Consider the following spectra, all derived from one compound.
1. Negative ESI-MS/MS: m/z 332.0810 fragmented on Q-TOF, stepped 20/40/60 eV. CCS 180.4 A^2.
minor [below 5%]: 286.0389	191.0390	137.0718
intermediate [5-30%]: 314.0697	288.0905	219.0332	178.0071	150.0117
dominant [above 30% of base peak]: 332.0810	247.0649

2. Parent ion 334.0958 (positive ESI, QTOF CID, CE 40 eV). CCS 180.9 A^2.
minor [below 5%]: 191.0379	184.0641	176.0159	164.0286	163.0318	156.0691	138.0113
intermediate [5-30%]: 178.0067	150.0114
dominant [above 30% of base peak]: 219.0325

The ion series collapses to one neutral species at 333.0883 from 332.0810 as [M-H]-, 333.0885 from 334.0958 as [M+H]+.
{"formula": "C16H16ClN3O3", "fragments": "from the [M-H]- precursor, 314.0697 C16H13ClN3O2-, 288.0905 C15H15ClN3O-, 247.0649 C13H12ClN2O-, 219.0332 C11H8ClN2O-", "smiles": "Cc1nn(-c2ccc(Cl)cc2)cc1C(=O)N1CCCC1C(=O)O", "name": "(2R)-1-[1-(4-chlorophenyl)-3-methyl-1H-pyrazole-4-carbonyl]pyrrolidine-2-carboxylic acid"}
